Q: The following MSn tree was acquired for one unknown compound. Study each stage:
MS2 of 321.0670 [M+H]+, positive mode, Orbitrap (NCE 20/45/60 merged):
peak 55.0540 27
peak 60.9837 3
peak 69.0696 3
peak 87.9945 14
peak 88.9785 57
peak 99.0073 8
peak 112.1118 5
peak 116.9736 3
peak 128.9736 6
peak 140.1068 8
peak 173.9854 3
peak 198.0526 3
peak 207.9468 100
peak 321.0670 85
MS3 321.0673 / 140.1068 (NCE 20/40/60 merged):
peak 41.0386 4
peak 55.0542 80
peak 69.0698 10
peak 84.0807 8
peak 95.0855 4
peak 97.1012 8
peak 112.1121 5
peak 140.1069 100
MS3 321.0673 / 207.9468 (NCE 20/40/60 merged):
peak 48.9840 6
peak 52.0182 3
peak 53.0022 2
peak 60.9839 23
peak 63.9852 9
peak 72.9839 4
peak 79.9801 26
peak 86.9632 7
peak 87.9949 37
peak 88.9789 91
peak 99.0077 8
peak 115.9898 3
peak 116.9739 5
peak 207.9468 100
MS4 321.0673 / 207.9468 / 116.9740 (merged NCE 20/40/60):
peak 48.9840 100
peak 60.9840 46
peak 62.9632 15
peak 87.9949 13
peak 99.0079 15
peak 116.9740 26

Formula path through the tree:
C12H18ClN2O4S+, minus C4H4ClNO3S gives C8H14NO+
C12H18ClN2O4S+, minus C7H15N gives C5H3ClNO4S+
Question: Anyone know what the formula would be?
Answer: C12H17ClN2O4S
Question: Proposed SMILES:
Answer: CCC1CCCN(C(=O)c2cc(S(N)(=O)=O)oc2Cl)C1
